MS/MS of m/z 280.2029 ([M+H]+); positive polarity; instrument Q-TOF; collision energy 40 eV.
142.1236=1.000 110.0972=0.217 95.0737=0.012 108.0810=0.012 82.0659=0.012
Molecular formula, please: C15H25N3O2
Proposed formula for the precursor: C15H26N3O2+
Exercise: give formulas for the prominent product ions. 142.1236 C8H16NO+, 110.0972 C7H12N+
Substructure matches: methoxy; tertiary amine; piperidine
Identify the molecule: 1-[(3-cyclopentyl-1,2,4-oxadiazol-5-yl)methyl]-3-(methoxymethyl)piperidine
Structure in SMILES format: COCC1CCCN(Cc2nc(C3CCCC3)no2)C1
